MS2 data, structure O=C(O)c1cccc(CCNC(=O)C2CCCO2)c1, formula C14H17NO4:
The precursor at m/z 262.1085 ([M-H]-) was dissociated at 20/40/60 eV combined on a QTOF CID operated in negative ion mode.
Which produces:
MZ	Relative	label
91.0556	15	C7H7-
114.0557	9	C5H8NO2-
176.0717	32	C10H10NO2-
188.1080	5	C12H14NO-
190.0874	8	C11H12NO2-
200.1087	20	C13H14NO-
218.1192	22	C13H16NO2-
262.1092	100	C14H16NO4-
